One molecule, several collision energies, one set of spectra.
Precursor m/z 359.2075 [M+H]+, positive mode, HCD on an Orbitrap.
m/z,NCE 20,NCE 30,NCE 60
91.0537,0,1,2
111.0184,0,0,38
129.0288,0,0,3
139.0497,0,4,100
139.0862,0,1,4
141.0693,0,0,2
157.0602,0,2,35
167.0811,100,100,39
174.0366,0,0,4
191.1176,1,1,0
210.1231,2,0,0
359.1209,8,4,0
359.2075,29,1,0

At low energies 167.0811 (C8H11N2O2+) dominates the spectrum; 139.0497 (C6H7N2O2+) does so at high energies.
Q: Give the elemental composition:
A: C19H26N4O3
Q: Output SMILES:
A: CCOc1nn(CC)cc1C(=O)N1CCN(c2ccccc2OC)CC1
